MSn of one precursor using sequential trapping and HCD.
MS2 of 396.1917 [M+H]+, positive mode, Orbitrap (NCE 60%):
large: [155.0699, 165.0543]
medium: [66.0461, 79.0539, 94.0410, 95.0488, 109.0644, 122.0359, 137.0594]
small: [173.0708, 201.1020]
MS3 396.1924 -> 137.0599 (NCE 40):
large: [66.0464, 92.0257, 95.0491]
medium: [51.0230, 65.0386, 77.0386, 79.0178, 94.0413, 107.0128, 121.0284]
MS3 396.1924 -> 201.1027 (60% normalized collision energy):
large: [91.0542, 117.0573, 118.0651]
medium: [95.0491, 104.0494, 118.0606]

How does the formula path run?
C22H26N3O4+ -(C14H17N3O2)-> C8H9O2+
C22H26N3O4+ -(C10H13NO3)-> C12H13N2O+
Formula: C22H25N3O4
Class: Diazinanes / Piperazines
Name: vesnarinone
Smiles: COc1ccc(C(=O)N2CCN(c3ccc4c(c3)CCC(=O)N4)CC2)cc1OC
